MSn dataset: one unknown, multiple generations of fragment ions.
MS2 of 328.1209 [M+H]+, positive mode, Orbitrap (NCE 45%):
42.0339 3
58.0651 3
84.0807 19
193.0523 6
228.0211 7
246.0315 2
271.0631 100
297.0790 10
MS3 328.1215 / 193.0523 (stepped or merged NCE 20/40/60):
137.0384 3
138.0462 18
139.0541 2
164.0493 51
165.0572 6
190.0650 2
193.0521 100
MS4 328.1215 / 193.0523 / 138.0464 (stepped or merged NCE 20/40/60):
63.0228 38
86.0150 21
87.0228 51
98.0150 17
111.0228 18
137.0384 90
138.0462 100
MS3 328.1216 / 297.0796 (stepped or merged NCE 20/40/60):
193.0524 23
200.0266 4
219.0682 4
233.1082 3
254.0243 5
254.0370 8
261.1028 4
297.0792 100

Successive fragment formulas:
C18H19ClN3O+, minus C8H9NO gives C10H10ClN2+
C18H19ClN3O+, minus CH5N gives C17H14ClN2O+
Q: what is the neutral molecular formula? C18H18ClN3O
Compound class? Benzoxazepines / Dibenzoxazepines
Any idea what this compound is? loxapine
Any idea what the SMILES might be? c12ccc(Cl)cc1C(N1CCN(C)CC1)=Nc1ccccc1O2
